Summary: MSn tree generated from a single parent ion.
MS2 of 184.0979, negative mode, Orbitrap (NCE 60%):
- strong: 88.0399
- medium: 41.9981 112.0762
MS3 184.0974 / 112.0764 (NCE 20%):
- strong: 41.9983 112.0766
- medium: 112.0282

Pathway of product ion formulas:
C9H14NO3-, minus C3H4O2 gives C6H10NO-
adduct	[M-H]-
formula	C9H15NO3
smiles	CC(NC(=O)C1CCCC1)C(=O)O
